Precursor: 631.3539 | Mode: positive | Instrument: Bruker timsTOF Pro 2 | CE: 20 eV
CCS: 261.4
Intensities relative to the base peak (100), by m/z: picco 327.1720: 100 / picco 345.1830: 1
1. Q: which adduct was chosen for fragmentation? [2M+Na]+
2. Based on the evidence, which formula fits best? C14H28N2O3S
